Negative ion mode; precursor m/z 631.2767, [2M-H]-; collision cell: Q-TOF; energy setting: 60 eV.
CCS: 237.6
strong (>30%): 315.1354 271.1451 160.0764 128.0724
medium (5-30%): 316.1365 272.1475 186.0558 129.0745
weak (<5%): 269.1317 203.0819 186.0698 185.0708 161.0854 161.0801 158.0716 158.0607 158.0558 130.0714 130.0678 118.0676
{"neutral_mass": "316.1423", "precursor_ion": "C34H39N4O8-", "fragments": "315.1354 C17H19N2O4-, 271.1451 C16H19N2O2-, 128.0724 C6H10NO2-", "formula": "C17H20N2O4", "rdbe": "9", "groups": "carboxylic acid; amide; lactam; benzene ring; piperidine", "smiles": "O=C(O)C1CCCN(C(=O)CN2C(=O)CCc3ccccc32)C1"}
